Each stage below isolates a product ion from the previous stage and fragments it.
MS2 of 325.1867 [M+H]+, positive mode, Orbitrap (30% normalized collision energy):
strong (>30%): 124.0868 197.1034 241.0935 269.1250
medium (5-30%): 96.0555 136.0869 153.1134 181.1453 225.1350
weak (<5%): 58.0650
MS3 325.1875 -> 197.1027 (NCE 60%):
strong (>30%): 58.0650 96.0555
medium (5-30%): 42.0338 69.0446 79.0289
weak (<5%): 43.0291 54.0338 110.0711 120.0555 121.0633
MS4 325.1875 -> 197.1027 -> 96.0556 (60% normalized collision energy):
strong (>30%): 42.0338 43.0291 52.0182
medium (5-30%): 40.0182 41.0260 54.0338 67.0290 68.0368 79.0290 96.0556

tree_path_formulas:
C15H25N4O4+ -(C7H12O2)-> C8H13N4O2+ -(C4H7NO2)-> C4H6N3+
Based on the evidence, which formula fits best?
C15H24N4O4
Assign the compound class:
Pyrrolopyrazoles
What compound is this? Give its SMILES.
CCOC(=O)n1nc(N)c2c1C(C)(C)N(C(=O)OC(C)(C)C)C2
